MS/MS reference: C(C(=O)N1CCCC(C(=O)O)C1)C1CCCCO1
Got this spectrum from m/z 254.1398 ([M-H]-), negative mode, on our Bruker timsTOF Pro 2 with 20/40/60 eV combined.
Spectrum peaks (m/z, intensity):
126.093 3 C7H12NO-
128.071 100 C6H10NO2-
180.138 6 C11H18NO-
210.150 23 C12H20NO2-
254.139 89 C13H20NO4-
